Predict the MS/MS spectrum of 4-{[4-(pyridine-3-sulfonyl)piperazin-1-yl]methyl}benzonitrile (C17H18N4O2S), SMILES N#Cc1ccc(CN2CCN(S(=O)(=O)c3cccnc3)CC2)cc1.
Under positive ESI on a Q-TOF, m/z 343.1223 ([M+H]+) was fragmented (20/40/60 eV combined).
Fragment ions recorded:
strong (>30%): 116.050 [C8H6N+] 159.092 [C10H11N2+] 343.123 [C17H19N4O2S+]
medium (5-30%): 83.061 [C4H7N2+] 89.039 [C7H5+]
weak (<5%): 145.041 145.076 [C9H9N2+] 201.126
